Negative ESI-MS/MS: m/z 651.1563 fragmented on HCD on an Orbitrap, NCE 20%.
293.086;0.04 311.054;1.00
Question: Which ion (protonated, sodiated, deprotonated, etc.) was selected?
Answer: [M+HCOO]-
Question: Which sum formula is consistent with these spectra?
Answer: C28H30O15
Question: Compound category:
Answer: Isoflavonoid O-glycosides
Question: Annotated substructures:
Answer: alcohol; methoxy; glycoside; benzene ring
Question: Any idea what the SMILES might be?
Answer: COc1cc2c(=O)c(-c3ccc4c(c3)OCO4)coc2cc1OC1OC(COC2OCC(O)(CO)C2O)C(O)C(O)C1O
